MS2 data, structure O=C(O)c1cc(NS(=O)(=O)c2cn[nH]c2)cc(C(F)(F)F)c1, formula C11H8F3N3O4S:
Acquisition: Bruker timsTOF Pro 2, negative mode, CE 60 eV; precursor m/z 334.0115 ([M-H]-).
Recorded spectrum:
67.030/25 <C3H3N2->
77.965/6 <NO2S->
82.017/10
88.019/6 <C6H2N->
98.004/72
118.010/100
130.992/16 <C3H3N2O2S->
138.016/21 <C7H2F2N->
139.027/6
158.022/49 <C7H3F3N->
160.038/8 <C7H5F3N->
CCS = 165.1
